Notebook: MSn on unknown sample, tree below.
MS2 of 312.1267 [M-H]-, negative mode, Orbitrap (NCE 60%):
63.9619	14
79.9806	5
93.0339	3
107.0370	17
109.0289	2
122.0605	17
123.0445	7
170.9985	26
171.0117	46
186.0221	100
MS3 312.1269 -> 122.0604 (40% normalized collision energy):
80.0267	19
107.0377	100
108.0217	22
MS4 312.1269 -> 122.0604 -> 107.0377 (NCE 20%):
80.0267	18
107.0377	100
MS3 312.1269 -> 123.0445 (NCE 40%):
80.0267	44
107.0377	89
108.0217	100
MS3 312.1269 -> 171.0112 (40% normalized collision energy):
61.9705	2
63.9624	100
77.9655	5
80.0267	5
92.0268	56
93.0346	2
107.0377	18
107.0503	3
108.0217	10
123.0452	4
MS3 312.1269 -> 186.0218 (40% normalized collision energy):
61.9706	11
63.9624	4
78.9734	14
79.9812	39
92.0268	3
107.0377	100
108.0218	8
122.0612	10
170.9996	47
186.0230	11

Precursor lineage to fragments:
C15H22NO4S- -(C8H15NO)-> C7H7O3S-
C15H22NO4S- -(C8H14O)-> C7H8NO3S-
1. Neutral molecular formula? C15H23NO4S
2. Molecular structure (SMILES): c1(OC)cccc(S(=O)(=O)NCC(O)C2CCCCC2)c1
